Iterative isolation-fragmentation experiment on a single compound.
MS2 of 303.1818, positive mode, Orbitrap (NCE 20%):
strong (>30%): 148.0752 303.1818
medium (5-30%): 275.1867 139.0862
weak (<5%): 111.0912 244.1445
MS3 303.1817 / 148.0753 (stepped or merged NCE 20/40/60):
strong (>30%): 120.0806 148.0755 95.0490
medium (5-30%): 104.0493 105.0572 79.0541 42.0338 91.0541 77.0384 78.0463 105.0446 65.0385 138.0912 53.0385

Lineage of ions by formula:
C16H23N4O2+, minus C7H13N3O gives C9H10NO+
Adduct	[M+H]+
Formula	C16H22N4O2
Smiles	O=C(c1cccc(N(C)C)c1)N1CC(N2CCNC(=O)C2)C1
